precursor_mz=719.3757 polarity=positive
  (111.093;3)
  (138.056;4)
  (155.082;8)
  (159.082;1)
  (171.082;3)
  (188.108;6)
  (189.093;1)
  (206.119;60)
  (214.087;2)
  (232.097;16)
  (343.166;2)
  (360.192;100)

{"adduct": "[2M+H]+", "formula": "C19H25N3O4", "smiles": "NC(=O)C1CCC(NC(=O)N2CCC(c3ccccc3C(=O)O)CC2)C1", "instrument": "Bruker timsTOF Pro 2", "collision_energy": "stepped 20/40/60 eV", "ccs": "269.2"}
